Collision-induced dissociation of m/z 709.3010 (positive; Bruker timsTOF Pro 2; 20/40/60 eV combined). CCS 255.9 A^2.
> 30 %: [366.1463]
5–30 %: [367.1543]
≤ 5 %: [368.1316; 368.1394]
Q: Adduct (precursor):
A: [2M+Na]+
Q: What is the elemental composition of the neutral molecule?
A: C15H25N3O4S
Q: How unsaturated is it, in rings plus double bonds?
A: 5
